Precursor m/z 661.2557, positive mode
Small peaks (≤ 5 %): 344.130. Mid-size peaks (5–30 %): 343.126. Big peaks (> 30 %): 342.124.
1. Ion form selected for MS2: [2M+Na]+
2. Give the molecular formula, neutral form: C13H19F2N3O4
3. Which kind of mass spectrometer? Bruker timsTOF Pro 2
4. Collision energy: 20/40/60 eV combined
5. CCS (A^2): 231.2
